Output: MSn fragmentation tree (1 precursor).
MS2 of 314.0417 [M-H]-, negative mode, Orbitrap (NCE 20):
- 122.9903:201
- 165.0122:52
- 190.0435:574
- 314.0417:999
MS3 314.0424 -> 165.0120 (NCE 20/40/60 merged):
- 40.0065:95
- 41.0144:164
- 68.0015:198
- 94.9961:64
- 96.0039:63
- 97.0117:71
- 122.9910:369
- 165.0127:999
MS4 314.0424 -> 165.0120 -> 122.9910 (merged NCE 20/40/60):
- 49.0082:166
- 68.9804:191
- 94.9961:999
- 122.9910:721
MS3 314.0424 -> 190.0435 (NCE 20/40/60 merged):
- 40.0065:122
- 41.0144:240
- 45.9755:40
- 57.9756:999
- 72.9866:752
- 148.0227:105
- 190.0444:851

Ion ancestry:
C15H12N3OS2- -(C6H4OS)-> C9H8N3S-
Question: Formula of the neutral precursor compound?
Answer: C15H13N3OS2
Question: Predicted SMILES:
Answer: O=C(Cc1cccs1)Nc1nnc(Cc2ccccc2)s1
